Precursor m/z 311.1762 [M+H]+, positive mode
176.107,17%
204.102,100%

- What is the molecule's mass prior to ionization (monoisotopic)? 310.1681
- Deduce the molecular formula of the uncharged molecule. C19H22N2O2
- State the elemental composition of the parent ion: C19H23N2O2+
- Formula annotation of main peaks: 204.102 C12H14NO2+, 176.107 C11H14NO+
- Index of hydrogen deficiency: 10
- What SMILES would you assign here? CN(C(=O)CCCC(=O)N(C)c1ccccc1)c1ccccc1
- Which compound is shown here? N,N'-dimethyl-N,N'-diphenylpentanediamide
- Which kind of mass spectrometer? Bruker timsTOF Pro 2
- CE: 20 eV
- Collision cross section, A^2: 176.7
